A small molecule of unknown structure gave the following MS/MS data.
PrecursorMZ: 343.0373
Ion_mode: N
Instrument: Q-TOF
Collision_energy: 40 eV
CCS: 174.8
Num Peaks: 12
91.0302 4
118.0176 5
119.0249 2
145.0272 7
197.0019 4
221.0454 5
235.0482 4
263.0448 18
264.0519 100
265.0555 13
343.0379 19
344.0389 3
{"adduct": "[M-H]-", "precursor_ion": "C14H10F3N2O3S-", "fragments": "264.0519 C13H7F3N2O-; 263.0448 C13H6F3N2O-; 235.0482 C12H6F3N2-; 197.0019 C7H5N2O3S-; 145.0272 C7H4F3-; 118.0176 C6H2N2O-; 91.0302 C5H3N2-", "formula": "C14H11F3N2O3S", "rdbe": "9", "smiles": "n1cc(NC(=O)c2ccc(C(F)(F)F)cc2)ccc1S(C)(=O)=O"}
